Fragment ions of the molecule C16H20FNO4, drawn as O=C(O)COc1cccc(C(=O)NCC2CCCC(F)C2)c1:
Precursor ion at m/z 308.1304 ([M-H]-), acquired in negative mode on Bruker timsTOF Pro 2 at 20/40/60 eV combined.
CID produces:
- High, above 30% of base peak: 250.125
- Mid, 5-30%: 93.035 / 148.040 / 230.119 / 308.130
- Low, below 5%: 244.134 / 264.140
Ion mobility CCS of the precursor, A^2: 180.7
